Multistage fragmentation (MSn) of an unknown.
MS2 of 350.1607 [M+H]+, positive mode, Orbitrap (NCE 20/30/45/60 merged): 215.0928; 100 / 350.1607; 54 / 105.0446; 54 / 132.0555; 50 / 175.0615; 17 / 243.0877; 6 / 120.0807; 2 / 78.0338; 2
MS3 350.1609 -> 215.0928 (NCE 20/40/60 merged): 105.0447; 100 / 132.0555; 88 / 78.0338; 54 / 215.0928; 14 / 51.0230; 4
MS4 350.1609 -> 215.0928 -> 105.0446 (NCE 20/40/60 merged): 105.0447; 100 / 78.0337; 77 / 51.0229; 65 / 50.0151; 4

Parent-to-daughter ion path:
C19H20N5O2+ -(C8H9NO)-> C11H11N4O+
What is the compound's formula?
C19H19N5O2
Connectivity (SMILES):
Cc1ccccc1NC(=O)Cn1nc(-c2cccnc2)n(C2CC2)c1=O
